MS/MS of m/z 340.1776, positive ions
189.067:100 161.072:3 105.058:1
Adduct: [M+H]+
Neutral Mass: 339.1695
Formula: C18H21N5O2
Precursor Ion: C18H22N5O2+
Smiles: O=C(NC1CCCC1n1ccnc1)c1ccc(N2CCNC2=O)cc1
Instrument: Bruker timsTOF Pro 2
Collision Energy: 40 eV
Ccs: 175.1
